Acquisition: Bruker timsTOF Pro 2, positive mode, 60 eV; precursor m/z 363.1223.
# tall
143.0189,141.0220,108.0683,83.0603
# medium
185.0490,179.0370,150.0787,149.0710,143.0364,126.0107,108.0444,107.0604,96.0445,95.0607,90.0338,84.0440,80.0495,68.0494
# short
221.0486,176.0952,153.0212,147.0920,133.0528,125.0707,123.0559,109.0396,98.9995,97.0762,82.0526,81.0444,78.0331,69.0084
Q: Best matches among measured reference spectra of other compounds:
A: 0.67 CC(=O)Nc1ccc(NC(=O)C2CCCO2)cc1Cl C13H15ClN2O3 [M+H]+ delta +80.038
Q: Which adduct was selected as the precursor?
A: [M+H]+
Q: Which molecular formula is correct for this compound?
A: C17H19ClN4O3
Q: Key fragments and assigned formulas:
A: 141.0220 C6H6ClN2+; 108.0683 C6H8N2+; 83.0603 C4H7N2+
Q: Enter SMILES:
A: CC(=O)Nc1ccc(NC(=O)CCCc2nc(C3CC3)no2)cc1Cl
